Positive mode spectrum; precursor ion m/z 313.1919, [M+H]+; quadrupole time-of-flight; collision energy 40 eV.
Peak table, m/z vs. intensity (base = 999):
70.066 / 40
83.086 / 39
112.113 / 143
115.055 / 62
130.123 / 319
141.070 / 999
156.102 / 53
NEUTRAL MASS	312.1838
FORMULA	C19H24N2O2
RDBE	9
GROUPS	alcohol, urea, benzene ring, piperidine
SMILES	c1cccc2ccc(CNC(=O)N3CCC(C)(CO)CC3)cc12
NAME	4-(hydroxymethyl)-4-methyl-N-[(naphthalen-2-yl)methyl]piperidine-1-carboxamide
